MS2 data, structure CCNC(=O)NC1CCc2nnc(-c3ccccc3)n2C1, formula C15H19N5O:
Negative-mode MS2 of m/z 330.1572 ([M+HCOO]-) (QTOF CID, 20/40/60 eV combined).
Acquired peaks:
mz:213.115 ab:100 <C12H13N4->
mz:284.152 ab:70 <C15H18N5O->
mz:157.065 ab:16
mz:158.073 ab:11 <C9H8N3->
mz:170.072 ab:6 <C10H8N3->
mz:239.095 ab:6 <C13H11N4O->
mz:87.057 ab:5 <C3H7N2O->
mz:196.087 ab:3 <C12H10N3->
CCS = 182.6
